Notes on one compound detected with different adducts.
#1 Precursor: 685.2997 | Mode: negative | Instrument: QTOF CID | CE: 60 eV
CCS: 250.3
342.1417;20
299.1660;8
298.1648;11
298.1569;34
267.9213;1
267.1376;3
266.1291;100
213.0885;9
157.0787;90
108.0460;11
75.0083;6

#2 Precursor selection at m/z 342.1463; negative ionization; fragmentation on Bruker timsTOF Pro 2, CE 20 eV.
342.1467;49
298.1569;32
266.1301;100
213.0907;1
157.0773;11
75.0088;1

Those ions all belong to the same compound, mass 343.1535 from 685.2997 as [2M-H]-; 343.1536 from 342.1463 as [M-H]-.
Formula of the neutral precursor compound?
C18H21N3O4
Which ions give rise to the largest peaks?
from the [2M-H]- precursor, 298.1569 C17H20N3O2-, 266.1291 C16H16N3O-, 157.0787 C10H9N2-, 108.0460 C6H6NO-
SMILES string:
c12ccc(C(=O)N3CCC(COC)(C(=O)O)C3)cc1nc(C)c(C)n2
Which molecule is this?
1-(2,3-dimethylquinoxaline-6-carbonyl)-3-(methoxymethyl)pyrrolidine-3-carboxylic acid
